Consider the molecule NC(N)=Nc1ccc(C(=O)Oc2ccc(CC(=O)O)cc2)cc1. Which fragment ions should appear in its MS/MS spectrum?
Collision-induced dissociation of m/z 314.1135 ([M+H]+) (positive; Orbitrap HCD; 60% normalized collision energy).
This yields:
strong (>30%): 120.0443 145.0397 [C8H5N2O+]
medium (5-30%): 43.0290 [CH3N2+] 79.0540 [C6H7+] 92.0493 118.0525 [C7H6N2+] 135.0791 [C7H9N3+]
weak (<5%): 90.0337 93.0571 104.0255 [C7H4O+] 110.0598 117.0446 [C7H5N2+] 135.0553 [C7H7N2O+] 150.0425 167.0695
